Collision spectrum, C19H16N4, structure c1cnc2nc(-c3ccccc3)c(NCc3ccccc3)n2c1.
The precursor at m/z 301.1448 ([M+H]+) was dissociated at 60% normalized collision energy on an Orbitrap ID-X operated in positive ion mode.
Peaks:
[80.0366, 70.0] [91.0539, 13.5] [106.0397, 25.7] [131.0601, 15.7] [184.0869, 100.0] [210.0901, 39.8]
